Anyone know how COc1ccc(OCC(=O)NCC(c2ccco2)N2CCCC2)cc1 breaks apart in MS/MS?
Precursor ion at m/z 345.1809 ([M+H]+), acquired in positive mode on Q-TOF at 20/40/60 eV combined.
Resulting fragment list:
- tall [30-100%]: 274.1090 [C15H16NO4+],122.0608 [C7H8NO+]
- medium [5-30%]: 345.1820 [C19H25N2O4+],151.0635 [C8H9NO2+],137.0604 [C8H9O2+],133.0531 [C8H7NO+],110.0613 [C6H8NO+],109.0649 [C7H9O+],107.0498 [C7H7O+],104.0501 [C7H6N+],79.0547 [C6H7+],77.0390 [C6H5+]
- short [0-5%]: 246.1137 [C14H16NO3+],150.0560 [C8H8NO2+],92.0261 [C6H4O+],72.0811 [C4H10N+]
